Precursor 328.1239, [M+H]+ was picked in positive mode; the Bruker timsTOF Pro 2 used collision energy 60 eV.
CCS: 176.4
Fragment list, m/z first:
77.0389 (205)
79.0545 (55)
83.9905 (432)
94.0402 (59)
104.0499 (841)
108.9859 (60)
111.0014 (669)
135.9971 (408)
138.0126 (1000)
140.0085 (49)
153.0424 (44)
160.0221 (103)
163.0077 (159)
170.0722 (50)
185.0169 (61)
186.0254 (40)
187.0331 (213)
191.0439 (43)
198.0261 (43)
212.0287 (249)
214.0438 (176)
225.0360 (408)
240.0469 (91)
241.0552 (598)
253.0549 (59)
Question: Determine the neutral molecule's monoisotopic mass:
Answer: 327.1154
Question: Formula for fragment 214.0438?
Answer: C11H8N3S+
Question: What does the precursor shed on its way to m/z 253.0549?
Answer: C3H9NO
Question: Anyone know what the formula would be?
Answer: C16H17N5OS
Question: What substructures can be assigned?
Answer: aniline nitrogen, benzene ring, pyrimidine
Question: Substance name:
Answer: N-methoxy-N-methyl-1-{3-phenyl-[1,2]thiazolo[4,5-d]pyrimidin-7-yl}azetidin-3-amine
Question: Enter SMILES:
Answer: CON(C)C1CN(c2ncnc3c(-c4ccccc4)nsc23)C1
